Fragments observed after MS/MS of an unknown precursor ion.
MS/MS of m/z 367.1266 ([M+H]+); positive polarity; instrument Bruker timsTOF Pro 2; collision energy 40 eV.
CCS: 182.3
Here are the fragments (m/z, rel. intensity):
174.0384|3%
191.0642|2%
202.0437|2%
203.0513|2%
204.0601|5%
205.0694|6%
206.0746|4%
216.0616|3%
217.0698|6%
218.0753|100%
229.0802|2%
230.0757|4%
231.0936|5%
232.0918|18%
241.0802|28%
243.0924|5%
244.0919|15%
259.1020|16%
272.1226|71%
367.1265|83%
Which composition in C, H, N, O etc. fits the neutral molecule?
C16H22N4O2S2
Structural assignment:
CS(=O)(=O)NC1CCN(c2ncnc3sc4c(c23)CCCC4)CC1
Identified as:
N-(1-{8-thia-4,6-diazatricyclo[7.4.0.0,2,7]trideca-1(9),2,4,6-tetraen-3-yl}piperidin-4-yl)methanesulfonamide
